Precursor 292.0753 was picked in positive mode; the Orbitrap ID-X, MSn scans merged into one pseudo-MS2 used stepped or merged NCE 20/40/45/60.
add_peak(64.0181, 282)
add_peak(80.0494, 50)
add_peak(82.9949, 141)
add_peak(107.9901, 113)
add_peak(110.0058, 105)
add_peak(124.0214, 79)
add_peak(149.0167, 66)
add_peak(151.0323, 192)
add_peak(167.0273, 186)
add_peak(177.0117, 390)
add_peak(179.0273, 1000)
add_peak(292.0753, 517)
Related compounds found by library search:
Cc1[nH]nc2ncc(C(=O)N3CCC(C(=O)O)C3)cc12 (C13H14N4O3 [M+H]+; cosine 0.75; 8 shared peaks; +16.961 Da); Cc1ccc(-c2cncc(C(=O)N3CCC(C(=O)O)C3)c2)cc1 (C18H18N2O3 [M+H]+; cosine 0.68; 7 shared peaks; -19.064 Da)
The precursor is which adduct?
[M+H]+
Computed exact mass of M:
291.0678
Candidate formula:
C13H13N3O3S
SMILES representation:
Cc1nsc2ncc(C(=O)N3CCC(C(=O)O)C3)cc12
Proper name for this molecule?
1-{3-methyl-[1,2]thiazolo[5,4-b]pyridine-5-carbonyl}pyrrolidine-3-carboxylic acid
